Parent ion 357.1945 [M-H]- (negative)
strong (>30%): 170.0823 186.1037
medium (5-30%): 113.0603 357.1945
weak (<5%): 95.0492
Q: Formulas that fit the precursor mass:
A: C17H31N2O4P (-1.0 ppm), C12H26N10OS (+1.7 ppm), C19H26N4O3 (+3.6 ppm), C14H26F4N4O2 (+7.2 ppm), C11H25F3N8O2 (-9.7 ppm); 43 CHNOPSFCl formulas within 10 ppm
Q: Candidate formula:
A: C19H26N4O3
Q: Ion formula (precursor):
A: C19H25N4O3-
Q: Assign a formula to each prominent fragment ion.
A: 186.1037 C11H12N3-; 170.0823 C8H12NO3-; 113.0603 C6H9O2-
Q: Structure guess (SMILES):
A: Cc1cc(NC(=O)NCC2(CO)CCOCC2)n(Cc2ccccc2)n1
Q: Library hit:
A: 3-(1-benzyl-3-methyl-1H-pyrazol-5-yl)-1-{[4-(hydroxymethyl)oxan-4-yl]methyl}urea
Q: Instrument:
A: Bruker timsTOF Pro 2
Q: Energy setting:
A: 20 eV
Q: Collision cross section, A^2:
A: 196.0
